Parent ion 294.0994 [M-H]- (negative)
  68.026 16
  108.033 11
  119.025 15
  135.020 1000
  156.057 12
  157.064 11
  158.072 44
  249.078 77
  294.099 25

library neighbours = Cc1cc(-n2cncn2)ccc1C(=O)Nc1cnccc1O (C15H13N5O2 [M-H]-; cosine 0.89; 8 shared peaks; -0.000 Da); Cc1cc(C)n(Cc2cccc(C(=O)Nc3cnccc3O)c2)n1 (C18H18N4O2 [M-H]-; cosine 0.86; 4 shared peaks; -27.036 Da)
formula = C15H13N5O2
neutral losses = CH3NO (formamide (or NH3 + CO)) to 249.078
smiles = c1cc(O)c(NC(=O)c2ccc(-n3cncn3)c(C)c2)cn1
instrument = Bruker timsTOF Pro 2
collision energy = 40 eV
ccs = 170.6
